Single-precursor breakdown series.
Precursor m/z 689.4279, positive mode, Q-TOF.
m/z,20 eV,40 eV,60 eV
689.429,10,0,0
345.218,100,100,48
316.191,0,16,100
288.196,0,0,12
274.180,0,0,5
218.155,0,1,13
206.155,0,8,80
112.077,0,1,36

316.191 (C19H26NO3+) becomes the base peak at high energy, while 345.218 (C20H29N2O3+) holds that role at low energy.
ADDUCT: [2M+H]+
FRAGMENTS: 345.218 C20H29N2O3+; 316.191 C19H26NO3+; 288.196 C18H26NO2+; 218.155 C14H20NO+; 206.155 C13H20NO+; 112.077 C6H10NO+
FORMULA: C20H28N2O3
SMILES: CC1(C(=O)N2CCC(OCCCc3ccccc3)C2)CCC(=O)NC1
